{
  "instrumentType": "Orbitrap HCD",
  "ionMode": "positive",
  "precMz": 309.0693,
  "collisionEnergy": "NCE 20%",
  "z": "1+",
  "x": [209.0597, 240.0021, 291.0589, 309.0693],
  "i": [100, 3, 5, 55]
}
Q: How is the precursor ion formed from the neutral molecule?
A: [M+H]+
Q: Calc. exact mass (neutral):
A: 308.0619
Q: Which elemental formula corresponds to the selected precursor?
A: C17H13N2O2S+
Q: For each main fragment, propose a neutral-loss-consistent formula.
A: 291.0589 C17H11N2OS+, 209.0597 C14H9O2+
Q: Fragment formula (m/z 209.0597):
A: C14H9O2+
Q: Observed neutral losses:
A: H2O (water) to 291.0589
Q: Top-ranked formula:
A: C17H12N2O2S
Q: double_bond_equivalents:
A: 13
Q: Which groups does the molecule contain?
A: amide, ketone, benzene ring, thiazole
Q: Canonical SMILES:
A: O=C(Nc1nccs1)c1ccc(C(=O)c2ccccc2)cc1
